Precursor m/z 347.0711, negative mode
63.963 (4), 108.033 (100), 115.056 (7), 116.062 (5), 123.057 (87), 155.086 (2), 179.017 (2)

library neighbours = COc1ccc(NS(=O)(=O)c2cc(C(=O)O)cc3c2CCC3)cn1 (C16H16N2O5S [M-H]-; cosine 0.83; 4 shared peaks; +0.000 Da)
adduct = [M-H]-
candidate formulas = C16H16N2O5S (+1.1 ppm), C19H12F4O2 (+3.0 ppm), C16H17ClN4OS (-8.0 ppm); 116 CHNOPSFCl formulas within 10 ppm
formula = C16H16N2O5S
fragments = 123.057 C6H7N2O-, 115.056 C9H7-, 108.033 C5H4N2O-
rdbe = 10
smiles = Cn1cccc(NS(=O)(=O)c2cc(C(=O)O)cc3c2CCC3)c1=O
name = 7-[(1-methyl-2-oxo-1,2-dihydropyridin-3-yl)sulfamoyl]-2,3-dihydro-1H-indene-5-carboxylic acid
instrument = Bruker timsTOF Pro 2
collision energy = 60 eV
ccs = 171.2
